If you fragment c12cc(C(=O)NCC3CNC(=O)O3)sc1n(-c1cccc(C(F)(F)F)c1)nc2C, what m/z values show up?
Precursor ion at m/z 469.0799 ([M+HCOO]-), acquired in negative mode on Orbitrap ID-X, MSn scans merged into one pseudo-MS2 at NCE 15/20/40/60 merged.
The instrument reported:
41.9983	39
44.0140	3
70.0297	4
84.0090	29
94.9835	19
96.0090	8
98.0247	9
141.0303	69
240.0100	3
281.0366	42
324.0423	7
379.0848	3
423.0745	100
